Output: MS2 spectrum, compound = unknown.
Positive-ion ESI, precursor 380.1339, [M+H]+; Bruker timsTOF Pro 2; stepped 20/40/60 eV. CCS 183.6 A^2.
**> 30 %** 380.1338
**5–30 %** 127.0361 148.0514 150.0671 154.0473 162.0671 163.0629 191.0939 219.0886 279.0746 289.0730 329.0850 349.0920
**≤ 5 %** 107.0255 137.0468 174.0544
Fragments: 349.0920 C16H12F3N4O2+; 329.0850 C16H11F2N4O2+; 219.0886 C10H11N4O2+
Formula: C17H16F3N5O2
Smiles: c1(NC(=O)CN(CC)c2ncnc3onc(C)c23)ccccc1C(F)(F)F
Name: 2-[ethyl({3-methyl-[1,2]oxazolo[5,4-d]pyrimidin-4-yl})amino]-N-[2-(trifluoromethyl)phenyl]acetamide
